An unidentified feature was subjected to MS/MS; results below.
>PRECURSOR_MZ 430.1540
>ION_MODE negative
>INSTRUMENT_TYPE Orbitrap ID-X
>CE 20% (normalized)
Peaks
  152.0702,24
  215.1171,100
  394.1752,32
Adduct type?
[M+Cl]-
Neutral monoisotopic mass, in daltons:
395.1845
From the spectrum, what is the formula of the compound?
C22H25N3O4
Groups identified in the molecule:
amide, methoxy, urea, benzene ring
In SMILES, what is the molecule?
COc1cc(NC(=O)Nc2ccc3c(c2)CCCN3C(=O)C2CC2)cc(OC)c1
